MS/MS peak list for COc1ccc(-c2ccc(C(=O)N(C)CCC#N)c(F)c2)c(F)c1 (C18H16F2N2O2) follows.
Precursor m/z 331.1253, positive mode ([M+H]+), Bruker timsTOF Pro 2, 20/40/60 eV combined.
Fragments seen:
{175.0359, 6}
{176.0440, 24}
{188.0439, 9}
{202.0468, 5}
{204.0388, 25}
{219.0621, 8}
{232.0332, 5}
{245.0655, 8}
{247.0572, 100}
{260.0887, 20}
{278.0990, 15}
{331.1261, 38}
